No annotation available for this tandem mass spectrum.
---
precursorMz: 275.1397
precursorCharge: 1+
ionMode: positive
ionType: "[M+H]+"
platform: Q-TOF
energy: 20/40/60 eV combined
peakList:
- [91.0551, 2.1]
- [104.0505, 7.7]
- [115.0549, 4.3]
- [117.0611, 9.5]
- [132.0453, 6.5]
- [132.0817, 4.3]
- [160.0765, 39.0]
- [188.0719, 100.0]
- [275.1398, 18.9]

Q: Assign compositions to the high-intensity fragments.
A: 188.0719 C11H10NO2+, 160.0765 C10H10NO+, 132.0817 C9H10N+, 132.0453 C8H6NO+, 115.0549 C9H7+, 104.0505 C7H6N+
Q: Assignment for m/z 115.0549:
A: C9H7+
Q: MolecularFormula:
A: C15H18N2O3
Q: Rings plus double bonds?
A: 8
Q: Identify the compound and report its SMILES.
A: O=C(c1cccc(N2CCCC2=O)c1)N1CCOCC1
